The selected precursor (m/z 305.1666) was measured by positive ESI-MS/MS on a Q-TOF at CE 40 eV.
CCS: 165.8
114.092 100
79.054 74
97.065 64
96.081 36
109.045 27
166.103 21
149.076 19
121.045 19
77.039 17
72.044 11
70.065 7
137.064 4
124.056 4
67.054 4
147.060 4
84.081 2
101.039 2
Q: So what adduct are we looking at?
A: [M+H]+
Q: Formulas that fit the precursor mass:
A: C10H21FN8S (-0.2 ppm), C12H24F4N2S (-1.0 ppm), C17H21FN2O2 (+2.0 ppm), C15H26FO3P (-3.4 ppm); 23 CHNOPSFCl formulas within 10 ppm
Q: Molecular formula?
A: C17H21FN2O2
Q: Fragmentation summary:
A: 114.092 C6H12NO+, 109.045 C7H6F+, 97.065 C6H9O+, 96.081 C6H10N+, 79.054 C6H7+
Q: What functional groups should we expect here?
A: urea, benzene ring, aryl fluoride
Q: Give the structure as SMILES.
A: c1cc(F)ccc1C1(CNC(=O)NC2CC3CCC2O3)CC1
